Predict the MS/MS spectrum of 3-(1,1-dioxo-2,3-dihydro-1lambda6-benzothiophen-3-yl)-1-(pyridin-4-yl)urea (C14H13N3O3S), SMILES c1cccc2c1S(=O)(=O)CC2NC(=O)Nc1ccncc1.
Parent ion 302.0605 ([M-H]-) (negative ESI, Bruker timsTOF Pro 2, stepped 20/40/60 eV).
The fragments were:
{63.9618, 10}(O2S-) {93.0461, 72}(C5H5N2-) {118.0696, 8} {144.0453, 75}(C9H6NO-) {182.0267, 100}(C8H8NO2S-)
